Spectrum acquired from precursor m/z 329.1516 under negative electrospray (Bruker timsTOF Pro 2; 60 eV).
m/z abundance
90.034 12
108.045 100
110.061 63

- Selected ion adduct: [M-H]-
- formula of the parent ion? C18H21N2O4-
- State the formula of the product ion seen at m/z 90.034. C6H4N-
- The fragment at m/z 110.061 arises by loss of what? C12H13NO3
- Best-fit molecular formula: C18H22N2O4
- IHD? 9
- What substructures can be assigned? carboxylic acid; amide; nitrile; benzene ring
- Please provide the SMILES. Cc1cccc(CC(CNC(=O)C2(C#N)CCOCC2)C(=O)O)c1
